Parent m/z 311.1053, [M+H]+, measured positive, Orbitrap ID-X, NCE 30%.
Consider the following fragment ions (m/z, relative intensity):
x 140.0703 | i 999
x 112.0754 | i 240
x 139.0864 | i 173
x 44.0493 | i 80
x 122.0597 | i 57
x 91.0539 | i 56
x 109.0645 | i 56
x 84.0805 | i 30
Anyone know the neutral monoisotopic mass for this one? 310.0987. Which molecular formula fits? C14H18N2O4S. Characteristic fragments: 84.0805 = tetrahydropyridinium (piperidine type). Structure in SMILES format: Cc1ccccc1S(=O)(=O)NC(=O)C1CCN(C)C(=O)C1.
